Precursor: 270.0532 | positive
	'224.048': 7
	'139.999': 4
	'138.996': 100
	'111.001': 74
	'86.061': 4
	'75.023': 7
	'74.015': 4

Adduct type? [M+H]+
Possible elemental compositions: C7H9F2N3O6 (-0.1 ppm), C12H12ClNO4 (+1.6 ppm), C10H14ClF2NOS (+2.4 ppm), C7H13Cl2N5O2 (+4.8 ppm), C8H5F2N7O2 (-5.0 ppm); 33 CHNOPSFCl formulas within 10 ppm
Neutral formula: C12H12ClNO4
Assigned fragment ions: 138.996 C7H4ClO+, 111.001 C6H4Cl+, 75.023 C6H3+
What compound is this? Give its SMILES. O=C(O)C1COCCN1C(=O)c1cccc(Cl)c1
Instrument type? Bruker timsTOF Pro 2
Collision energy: stepped 20/40/60 eV
Collision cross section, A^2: 156.8
